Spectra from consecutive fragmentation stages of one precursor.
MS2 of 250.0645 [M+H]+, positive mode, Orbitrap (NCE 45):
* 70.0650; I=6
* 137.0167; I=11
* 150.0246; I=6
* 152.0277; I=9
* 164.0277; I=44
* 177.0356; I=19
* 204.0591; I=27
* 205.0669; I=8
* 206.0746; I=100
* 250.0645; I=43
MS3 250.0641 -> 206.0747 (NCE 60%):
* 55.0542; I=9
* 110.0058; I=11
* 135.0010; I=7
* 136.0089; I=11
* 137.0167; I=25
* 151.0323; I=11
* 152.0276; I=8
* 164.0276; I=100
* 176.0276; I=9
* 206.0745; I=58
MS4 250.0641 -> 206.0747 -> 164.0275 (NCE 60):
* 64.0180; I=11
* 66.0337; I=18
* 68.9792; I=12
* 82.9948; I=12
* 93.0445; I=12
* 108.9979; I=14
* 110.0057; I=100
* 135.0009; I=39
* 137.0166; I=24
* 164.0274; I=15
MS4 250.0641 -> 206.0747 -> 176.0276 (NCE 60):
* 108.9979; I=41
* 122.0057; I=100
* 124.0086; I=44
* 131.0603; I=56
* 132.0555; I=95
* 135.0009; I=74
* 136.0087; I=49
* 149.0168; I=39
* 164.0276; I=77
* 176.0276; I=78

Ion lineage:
C11H12N3O2S+ -(CO2)-> C10H12N3S+ -(C3H6)-> C7H6N3S+
C11H12N3O2S+ -(CO2)-> C10H12N3S+ -(C2H6)-> C8H6N3S+
Question: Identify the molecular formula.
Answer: C11H11N3O2S
Question: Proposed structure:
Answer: O=C(O)C1CCCN1c1ncnc2sccc12
